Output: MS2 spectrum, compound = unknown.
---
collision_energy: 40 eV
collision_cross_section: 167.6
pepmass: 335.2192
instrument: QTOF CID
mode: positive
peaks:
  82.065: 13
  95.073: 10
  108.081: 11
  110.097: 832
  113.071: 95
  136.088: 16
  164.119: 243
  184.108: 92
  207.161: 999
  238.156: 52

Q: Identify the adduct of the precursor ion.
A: [M+H]+
Q: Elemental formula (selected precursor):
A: C16H27N6O2+
Q: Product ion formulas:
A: 207.161 C11H19N4+, 184.108 C8H14N3O2+, 164.119 C9H14N3+, 113.071 C5H9N2O+, 110.097 C7H12N+
Q: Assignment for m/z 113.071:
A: C5H9N2O+
Q: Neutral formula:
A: C16H26N6O2
Q: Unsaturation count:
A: 7
Q: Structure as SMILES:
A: COCCc1noc(CN2CCCC(Cn3nc(C)nc3C)C2)n1
